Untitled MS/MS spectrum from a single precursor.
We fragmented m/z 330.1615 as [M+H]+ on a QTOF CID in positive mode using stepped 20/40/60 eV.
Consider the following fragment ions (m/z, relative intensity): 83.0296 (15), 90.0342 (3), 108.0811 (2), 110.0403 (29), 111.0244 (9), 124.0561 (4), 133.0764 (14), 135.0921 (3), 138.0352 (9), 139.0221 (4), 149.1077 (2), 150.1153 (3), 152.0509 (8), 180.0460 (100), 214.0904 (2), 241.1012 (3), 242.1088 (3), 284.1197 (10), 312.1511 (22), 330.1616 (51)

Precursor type [M+H]+; M(neutral) = 330.1615 - 1.0073 = 329.1542 Da.
Only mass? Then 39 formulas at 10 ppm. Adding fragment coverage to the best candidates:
C18H20FN3O2 +0.8 ppm, 98%
C15H21F2N3O3 -2.7 ppm, 95%
C13H23N5O3S +6.3 ppm, 90%
Final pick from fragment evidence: C18H20FN3O2, at +0.8 ppm, RDBE 10.
Sub-formulas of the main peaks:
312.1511 C18H19FN3O+, loss of water (H2O)
284.1197 C16H15FN3O+, loss of C2H6O
180.0460 C9H7FNO2+, loss of C9H14N2
152.0509 C8H7FNO+, loss of C10H14N2O
138.0352 C7H5FNO+, loss of C11H16N2O
133.0764 C8H9N2+, loss of C10H12FNO2
110.0403 C6H5FN+, loss of C12H16N2O2
Candidate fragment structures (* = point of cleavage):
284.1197 *Nc1ccc(F)c(C(=O)Nc2ccc(C)cc2NCC)c1
180.0460 *C(=O)c1cc(NC(C)=O)ccc1F
152.0509 *c1cc(NC(C)=O)ccc1F
110.0403 *Nc1ccc(F)c(*)c1
Final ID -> CCNc1cc(C)ccc1NC(=O)c1cc(NC(C)=O)ccc1F | C18H20FN3O2
